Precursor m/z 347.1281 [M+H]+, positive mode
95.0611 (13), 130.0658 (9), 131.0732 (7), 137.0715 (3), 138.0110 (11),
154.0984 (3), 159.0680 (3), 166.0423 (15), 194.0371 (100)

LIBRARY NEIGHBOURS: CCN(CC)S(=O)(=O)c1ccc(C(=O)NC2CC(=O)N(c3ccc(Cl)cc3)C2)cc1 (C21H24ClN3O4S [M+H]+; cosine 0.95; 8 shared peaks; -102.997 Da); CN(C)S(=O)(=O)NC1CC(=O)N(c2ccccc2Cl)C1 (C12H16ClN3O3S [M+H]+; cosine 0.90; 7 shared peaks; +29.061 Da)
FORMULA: C17H19ClN4O2
SMILES: Cn1cc(CCC(=O)NC2CC(=O)N(c3ccccc3Cl)C2)cn1
INSTRUMENT: Bruker timsTOF Pro 2
COLLISION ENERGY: 40 eV
